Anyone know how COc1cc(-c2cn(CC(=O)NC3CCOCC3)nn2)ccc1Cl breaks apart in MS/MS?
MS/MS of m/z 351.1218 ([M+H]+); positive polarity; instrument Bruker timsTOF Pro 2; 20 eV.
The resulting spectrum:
S, 30-100%: 351.123; 114.055
M, 5-30%: 239.058; 194.038; 86.060; 323.116; 143.094; 83.049; 155.026; 142.087; 100.076; 212.048; 211.063; 85.065
W, 0-5%: 278.096; 251.060; 295.121
